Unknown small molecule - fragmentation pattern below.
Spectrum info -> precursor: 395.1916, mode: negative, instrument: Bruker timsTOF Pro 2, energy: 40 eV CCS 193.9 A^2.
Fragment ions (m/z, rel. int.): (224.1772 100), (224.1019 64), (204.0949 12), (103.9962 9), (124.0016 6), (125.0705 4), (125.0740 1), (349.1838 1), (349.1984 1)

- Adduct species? [M+HCOO]-
- Empirical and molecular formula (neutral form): C15H25F3N4O2
- Predicted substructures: urea; piperidine; trifluoromethyl
- SMILES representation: O=C(NC1CCCCC1)NC1CCN(C(=O)NCC(F)(F)F)CC1
